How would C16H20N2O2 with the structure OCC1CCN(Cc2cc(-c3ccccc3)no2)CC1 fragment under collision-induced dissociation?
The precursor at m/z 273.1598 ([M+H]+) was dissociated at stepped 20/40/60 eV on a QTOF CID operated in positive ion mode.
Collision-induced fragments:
77.0398 / 3 "C6H5+"
83.0503 / 4 "C5H7O+"
104.0504 / 6
110.0973 / 8 "C7H12N+"
128.1076 / 100 "C7H14NO+"
130.0659 / 4 "C9H8N+"
154.0868 / 5
158.0608 / 14 "C10H8NO+"
273.1601 / 62 "C16H21N2O2+"
